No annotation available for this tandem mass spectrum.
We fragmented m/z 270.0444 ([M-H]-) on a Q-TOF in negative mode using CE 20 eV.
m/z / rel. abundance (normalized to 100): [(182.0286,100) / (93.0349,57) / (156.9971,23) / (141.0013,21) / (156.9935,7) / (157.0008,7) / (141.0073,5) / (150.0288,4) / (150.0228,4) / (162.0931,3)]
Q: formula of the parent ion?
C11H12NO5S-
Calculated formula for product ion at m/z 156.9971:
C6H5O3S-
Loss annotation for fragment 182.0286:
C3H4O3
Molecular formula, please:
C11H13NO5S
Proposed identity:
2-(morpholine-4-sulfonyl)benzoic acid
Please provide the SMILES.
O=C(O)c1ccccc1S(=O)(=O)N1CCOCC1
